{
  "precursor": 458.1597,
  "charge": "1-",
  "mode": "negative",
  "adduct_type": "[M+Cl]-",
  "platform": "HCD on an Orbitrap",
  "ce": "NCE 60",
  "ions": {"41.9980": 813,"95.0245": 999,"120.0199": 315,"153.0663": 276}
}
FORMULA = C22H25N5O4
FRAGMENTS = 153.0663 C7H9N2O2-, 120.0199 C5H2N3O-, 95.0245 C4H3N2O-, 41.9980 CNO-
RDBE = 13
GROUPS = amide; benzene ring; piperidine
SMILES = CC(=O)N1CCC(NC(=O)C2CCCCN2C(=O)c2ccc(=O)[nH]n2)c2ccccc21
